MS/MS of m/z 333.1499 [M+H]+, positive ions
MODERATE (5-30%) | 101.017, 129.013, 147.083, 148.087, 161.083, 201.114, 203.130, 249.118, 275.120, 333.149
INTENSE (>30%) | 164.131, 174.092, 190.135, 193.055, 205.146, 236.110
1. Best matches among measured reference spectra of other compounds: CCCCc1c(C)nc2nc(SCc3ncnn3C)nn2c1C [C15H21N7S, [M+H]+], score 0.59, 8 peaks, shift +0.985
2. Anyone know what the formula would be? C15H20N6OS
3. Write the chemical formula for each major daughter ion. 249.118 C12H17N4S+, 205.146 C11H17N4+, 203.130 C11H15N4+, 201.114 C11H13N4+, 193.055 C8H9N4S+, 161.083 C8H9N4+, 129.013 C4H5N2OS+, 101.017 C3H5N2S+
4. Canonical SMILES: c1(SCc2nnc(C)o2)nc2nc(C)c(CCCC)c(C)n2n1
5. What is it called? 2-[({6-butyl-5,7-dimethyl-[1,2,4]triazolo[1,5-a]pyrimidin-2-yl}sulfanyl)methyl]-5-methyl-1,3,4-oxadiazole
6. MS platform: Bruker timsTOF Pro 2
7. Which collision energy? 40 eV
8. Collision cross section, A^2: 182.2
